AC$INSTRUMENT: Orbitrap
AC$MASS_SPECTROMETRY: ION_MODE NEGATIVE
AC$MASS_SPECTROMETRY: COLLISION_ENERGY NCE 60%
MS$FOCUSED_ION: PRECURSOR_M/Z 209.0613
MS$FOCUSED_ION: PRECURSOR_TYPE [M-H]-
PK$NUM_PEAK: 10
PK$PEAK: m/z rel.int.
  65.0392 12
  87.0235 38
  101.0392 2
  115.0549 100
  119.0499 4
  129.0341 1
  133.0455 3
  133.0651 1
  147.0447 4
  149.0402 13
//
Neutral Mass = 210.0692
Formula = C11H11FO3
Fragments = 149.0402 C9H6FO-, 115.0549 C9H7-, 87.0235 C7H3-
Smiles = COc1cc(C2CC2C(=O)O)ccc1F
